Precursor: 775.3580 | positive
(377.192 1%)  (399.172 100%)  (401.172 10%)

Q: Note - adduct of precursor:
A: [2M+Na]+
Q: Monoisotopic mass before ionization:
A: 376.1821
Q: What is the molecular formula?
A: C20H28N2O3S
Q: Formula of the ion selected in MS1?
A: C40H56N4NaO6S2+
Q: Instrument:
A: Bruker timsTOF Pro 2
Q: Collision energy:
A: 40 eV
Q: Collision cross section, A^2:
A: 287.3
